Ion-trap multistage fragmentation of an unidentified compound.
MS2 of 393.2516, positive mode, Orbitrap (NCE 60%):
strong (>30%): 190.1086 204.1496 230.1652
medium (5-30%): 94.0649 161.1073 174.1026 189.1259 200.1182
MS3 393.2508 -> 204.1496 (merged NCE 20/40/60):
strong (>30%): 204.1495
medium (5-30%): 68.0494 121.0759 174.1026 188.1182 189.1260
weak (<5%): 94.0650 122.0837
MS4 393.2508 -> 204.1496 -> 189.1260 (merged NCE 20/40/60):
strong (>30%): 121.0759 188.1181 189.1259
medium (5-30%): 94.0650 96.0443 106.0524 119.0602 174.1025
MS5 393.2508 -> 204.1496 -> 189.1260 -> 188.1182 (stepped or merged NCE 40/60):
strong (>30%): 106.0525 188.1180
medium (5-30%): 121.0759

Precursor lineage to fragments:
C21H29N8+ -(C9H11N5)-> C12H18N3+ -(CH3)-> C11H15N3+ -(H)-> C11H14N3+
Adduct: [M+H]+
Formula: C21H28N8
Smiles: CCc1c(C)nc(C2CC2)nc1N1CCN(c2c(C)c(C)nc3ncnn23)CC1
